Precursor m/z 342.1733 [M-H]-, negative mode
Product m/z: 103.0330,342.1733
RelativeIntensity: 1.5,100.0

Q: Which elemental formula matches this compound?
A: C18H22FN5O
Q: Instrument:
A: Orbitrap ID-X
Q: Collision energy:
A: 20% (normalized)
